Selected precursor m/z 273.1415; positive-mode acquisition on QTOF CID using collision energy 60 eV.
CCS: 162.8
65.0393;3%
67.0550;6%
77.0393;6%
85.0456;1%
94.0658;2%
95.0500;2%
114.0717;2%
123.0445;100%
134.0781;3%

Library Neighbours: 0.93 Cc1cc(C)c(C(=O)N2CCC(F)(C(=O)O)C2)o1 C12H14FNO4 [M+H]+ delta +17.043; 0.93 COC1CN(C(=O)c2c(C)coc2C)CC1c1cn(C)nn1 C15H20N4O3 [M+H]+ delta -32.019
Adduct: [M+H]+
Candidate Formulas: C13H18F2N2O2 (+2.2 ppm), C6H15F3N8O (+7.8 ppm), C15H25ClS (-8.5 ppm); 17 CHNOPSFCl formulas within 10 ppm
Formula: C13H18F2N2O2
Precursor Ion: C13H19F2N2O2+
Fragments: 123.0445 C7H7O2+; 67.0550 C5H7+
Smiles: C1CC(CNC(=O)c2oc(C)cc2C)C(F)(F)CN1
